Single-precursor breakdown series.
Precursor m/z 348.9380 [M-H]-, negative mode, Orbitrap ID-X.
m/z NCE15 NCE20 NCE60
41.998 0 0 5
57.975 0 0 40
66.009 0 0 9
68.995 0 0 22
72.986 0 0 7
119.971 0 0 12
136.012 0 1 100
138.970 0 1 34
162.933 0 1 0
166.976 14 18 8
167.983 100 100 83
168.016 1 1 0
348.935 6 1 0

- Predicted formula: C10H6BrF3N4S
- Enter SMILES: FC(F)(F)c1nnc2n1NC(c1ccc(Br)cc1)S2
